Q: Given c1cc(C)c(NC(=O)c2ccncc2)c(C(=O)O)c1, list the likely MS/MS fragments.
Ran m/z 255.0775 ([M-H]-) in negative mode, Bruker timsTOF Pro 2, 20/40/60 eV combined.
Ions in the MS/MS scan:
mid [5-30%]: 122.0247; 132.0452; 181.0769; 193.0774; 209.0713
high [30-100%]: 78.0350; 183.0927; 211.0876; 255.0777
Ion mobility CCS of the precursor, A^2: 156.0
